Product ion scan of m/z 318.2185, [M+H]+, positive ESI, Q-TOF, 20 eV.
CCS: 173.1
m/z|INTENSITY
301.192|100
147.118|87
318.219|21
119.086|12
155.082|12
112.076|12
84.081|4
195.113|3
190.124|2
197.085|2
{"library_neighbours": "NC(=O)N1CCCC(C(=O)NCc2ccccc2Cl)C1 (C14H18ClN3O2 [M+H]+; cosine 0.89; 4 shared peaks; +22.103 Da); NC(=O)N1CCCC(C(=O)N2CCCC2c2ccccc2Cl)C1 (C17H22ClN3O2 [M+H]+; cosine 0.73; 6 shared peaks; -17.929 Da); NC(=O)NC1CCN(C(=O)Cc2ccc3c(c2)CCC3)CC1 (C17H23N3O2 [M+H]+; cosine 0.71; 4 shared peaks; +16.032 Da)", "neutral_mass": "317.2103", "formula": "C18H27N3O2", "neutral_losses": "H3N (ammonia) to 301.192", "diagnostic_ions": "84.081 = tetrahydropyridinium (piperidine type)", "smiles": "N1(C(N)=O)CCCC(C(=O)NC(C)Cc2ccc(C)cc2C)C1"}
